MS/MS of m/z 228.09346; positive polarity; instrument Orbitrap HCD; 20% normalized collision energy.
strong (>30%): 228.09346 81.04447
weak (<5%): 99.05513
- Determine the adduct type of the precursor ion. [M+H]+
- Mass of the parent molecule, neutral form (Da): 227.0859
- Give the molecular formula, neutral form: C13H10FN3
- Proposed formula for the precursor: C13H11FN3+
- Loss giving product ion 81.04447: C9H6FN
- Class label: Benzenoids > Benzene and substituted derivatives > Benzonitriles
- Which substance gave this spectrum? osilodrostat
- Which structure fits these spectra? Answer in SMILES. N#Cc1ccc(C2CCc3cncn32)c(F)c1
